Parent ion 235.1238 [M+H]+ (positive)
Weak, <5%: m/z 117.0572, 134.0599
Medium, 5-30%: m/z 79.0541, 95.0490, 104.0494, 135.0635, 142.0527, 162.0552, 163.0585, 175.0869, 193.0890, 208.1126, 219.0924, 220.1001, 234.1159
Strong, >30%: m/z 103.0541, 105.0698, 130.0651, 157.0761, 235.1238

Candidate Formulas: C13H15FN2O (-1.4 ppm), C16H14N2 (+3.5 ppm), C8H15F5N2 (+4.2 ppm), C15H19Cl (-4.3 ppm)
Formula: C16H14N2
Neutral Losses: CH3 (a methyl radical) to 220.1001, C6H6 (benzene) to 157.0761
Smiles: Cc1cc2ncc(-c3ccccc3)nc2cc1C
Name: 6,7-Dimethyl-2-phenylquinoxaline
Instrument: Orbitrap ID-X
Collision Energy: NCE 60
